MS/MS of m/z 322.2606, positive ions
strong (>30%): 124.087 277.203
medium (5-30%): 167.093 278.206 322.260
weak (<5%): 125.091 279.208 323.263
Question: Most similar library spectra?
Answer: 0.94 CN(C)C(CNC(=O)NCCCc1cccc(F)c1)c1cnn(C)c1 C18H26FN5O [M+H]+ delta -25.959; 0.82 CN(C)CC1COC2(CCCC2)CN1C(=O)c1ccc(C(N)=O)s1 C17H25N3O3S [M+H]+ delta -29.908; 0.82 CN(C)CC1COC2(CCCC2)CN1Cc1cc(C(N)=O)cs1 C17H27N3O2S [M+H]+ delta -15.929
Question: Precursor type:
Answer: [M+H]+
Question: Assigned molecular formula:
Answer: C17H31N5O
Question: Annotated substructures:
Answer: tertiary amine, urea, pyrazole
Question: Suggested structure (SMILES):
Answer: CN(C)C(CNC(=O)NC1CCC(C)(C)CC1)c1cnn(C)c1
Question: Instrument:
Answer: Bruker timsTOF Pro 2
Question: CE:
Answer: 20 eV
Question: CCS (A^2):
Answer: 190.4
